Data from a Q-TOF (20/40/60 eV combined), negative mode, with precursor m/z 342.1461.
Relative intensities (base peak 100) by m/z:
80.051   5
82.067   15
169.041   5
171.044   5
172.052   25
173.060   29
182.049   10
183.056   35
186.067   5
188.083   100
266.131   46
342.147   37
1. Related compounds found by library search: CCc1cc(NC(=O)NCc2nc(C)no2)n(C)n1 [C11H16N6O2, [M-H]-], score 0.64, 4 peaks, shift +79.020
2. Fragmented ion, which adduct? [M-H]-
3. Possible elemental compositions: C18H21N3O4 (+0.5 ppm), C12H27Cl2N5O2 (-2.3 ppm), C16H20F3N3O2 (+7.6 ppm), C13H27FNO6P (-7.7 ppm); 51 CHNOPSFCl formulas within 10 ppm
4. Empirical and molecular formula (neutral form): C18H21N3O4
5. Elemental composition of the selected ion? C18H20N3O4-
6. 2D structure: COCC1(C(=O)O)CCCN1C(=O)c1cnn(C)c1-c1ccccc1
